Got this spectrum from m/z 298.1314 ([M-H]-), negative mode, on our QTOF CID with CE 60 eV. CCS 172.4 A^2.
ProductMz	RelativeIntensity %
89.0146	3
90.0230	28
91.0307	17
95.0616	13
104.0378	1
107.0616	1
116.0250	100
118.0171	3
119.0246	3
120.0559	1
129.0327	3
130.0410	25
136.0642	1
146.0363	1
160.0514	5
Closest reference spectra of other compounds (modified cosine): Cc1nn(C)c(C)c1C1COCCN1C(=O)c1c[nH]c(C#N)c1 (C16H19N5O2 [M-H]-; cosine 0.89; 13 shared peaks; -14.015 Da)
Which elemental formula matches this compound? C15H17N5O2
Formula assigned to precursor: C15H16N5O2-
Which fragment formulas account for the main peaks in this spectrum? 130.0410 C7H4N3-, 116.0250 C6H2N3-, 95.0616 C5H7N2-, 91.0307 C5H3N2-, 90.0230 C5H2N2-
Top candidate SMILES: Cc1n[nH]c(C)c1C1COCCN1C(=O)c1c[nH]c(C#N)c1
